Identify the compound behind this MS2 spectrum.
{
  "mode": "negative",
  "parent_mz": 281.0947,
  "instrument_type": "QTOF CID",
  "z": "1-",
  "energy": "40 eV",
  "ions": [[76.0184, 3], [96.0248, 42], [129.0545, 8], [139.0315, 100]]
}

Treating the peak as [M-H]- leaves a neutral of 281.0947 + 1.0073 = 282.1020 Da.
Within 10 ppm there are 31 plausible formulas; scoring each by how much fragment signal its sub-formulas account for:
C13H15FN2O4 +1.4 ppm, 100%
C9H14N8OS +3.0 ppm, 100%
C11H20FO5P -4.5 ppm, 100%
C14H16F2N2S +6.2 ppm, 100%
Candidates C13H15FN2O4 and C9H14N8OS explain the spectrum equally; C13H15FN2O4 is correct (+1.4 ppm, RDBE 7).
Fragment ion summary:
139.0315 C6H4FN2O-, loss of C7H10O3
129.0545 C6H9O3-, loss of C7H5FN2O
96.0248 C5H3FN-, loss of C8H11NO4
76.0184 C5H2N-, loss of C8H12FNO4
The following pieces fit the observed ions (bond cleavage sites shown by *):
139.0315 *NC(=O)c1cncc(F)c1
129.0545 *C1(C(=O)O)CCOCC1
96.0248 *c1cncc(F)c1
76.0184 *c1cncc(*)c1
It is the C13H15FN2O4 compound drawn as O=C(NCC1(C(=O)O)CCOCC1)c1cncc(F)c1.
